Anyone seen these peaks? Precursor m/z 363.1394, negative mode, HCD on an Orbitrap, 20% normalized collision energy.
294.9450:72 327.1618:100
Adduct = [M+Cl]-
Formula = C18H21FN4O
Smiles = c1(CC)ncc(NC(=O)N2CCC(Cc3ccc(F)cc3)C2)cn1
Name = N-(2-ethylpyrimidin-5-yl)-3-[(4-fluorophenyl)methyl]pyrrolidine-1-carboxamide
